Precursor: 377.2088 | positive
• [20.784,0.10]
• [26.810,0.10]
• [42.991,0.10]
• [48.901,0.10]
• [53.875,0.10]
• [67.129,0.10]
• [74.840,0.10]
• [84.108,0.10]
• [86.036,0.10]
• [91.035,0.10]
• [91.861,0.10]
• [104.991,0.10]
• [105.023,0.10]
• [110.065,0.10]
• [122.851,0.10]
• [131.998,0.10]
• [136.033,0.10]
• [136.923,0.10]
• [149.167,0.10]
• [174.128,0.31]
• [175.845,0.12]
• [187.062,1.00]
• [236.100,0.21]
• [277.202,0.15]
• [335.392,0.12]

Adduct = [M+H]+
Formula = C21H24N6O
Fragments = 187.062 C9H7N4O+, 174.128 C12H16N+, 105.023 C6H3NO+
Smiles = CCC1CN(C)c2ccccc2CN1C(=O)Nc1cccnc1-n1cccn1
Instrument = Bruker timsTOF Pro 2
Collision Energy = 40 eV
Ccs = 266.8
